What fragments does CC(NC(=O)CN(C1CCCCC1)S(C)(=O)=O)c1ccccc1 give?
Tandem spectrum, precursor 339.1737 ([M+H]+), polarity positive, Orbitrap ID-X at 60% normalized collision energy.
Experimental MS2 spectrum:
Small peaks: 55.054 / 57.044 / 69.033 / 79.054 / 103.054 / 121.065 / 122.083 / 124.039 / 147.067 / 161.071. Mid-size peaks: 91.054 / 108.011 / 135.091. Big peaks: 105.069.
